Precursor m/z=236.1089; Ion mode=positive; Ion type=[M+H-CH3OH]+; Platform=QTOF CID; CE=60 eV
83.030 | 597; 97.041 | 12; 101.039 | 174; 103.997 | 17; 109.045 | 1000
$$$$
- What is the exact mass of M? 267.1271
- Candidate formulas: C11H19F2NO4 (-1.4 ppm), C9H22ClN5S (-2.3 ppm), C14H18FNO3 (+2.9 ppm), C11H22FNO3S (-9.7 ppm); 16 CHNOPSFCl formulas within 10 ppm
- Formula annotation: C14H18FNO3
- Assign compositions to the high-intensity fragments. 109.045 C7H6F+; 101.039 C8H5+
- Is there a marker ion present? 109.045 = fluorobenzyl
- SMILES: COC(=O)C(C)(C)CNC(=O)Cc1cccc(F)c1
- Which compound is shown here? methyl 3-[2-(3-fluorophenyl)acetamido]-2,2-dimethylpropanoate
